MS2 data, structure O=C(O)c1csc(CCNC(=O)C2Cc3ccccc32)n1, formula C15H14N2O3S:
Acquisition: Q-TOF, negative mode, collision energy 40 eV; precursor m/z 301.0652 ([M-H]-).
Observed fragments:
Big peaks [> 30 %]: 127.033 [C5H7N2S-], 86.007 [C3H4NS-]
Mid-size peaks [5–30 %]: 229.081 [C13H13N2S-], 166.021 [C7H6N2OS-], 146.062 [C9H8NO-], 144.046 [C9H6NO-]
Small peaks [≤ 5 %]: 256.068 [C14H12N2OS-], 143.049, 131.050 [C9H7O-], 112.022 [C5H6NS-], 110.006 [C5H4NS-], 103.056 [C8H7-]
Collision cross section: 172.2
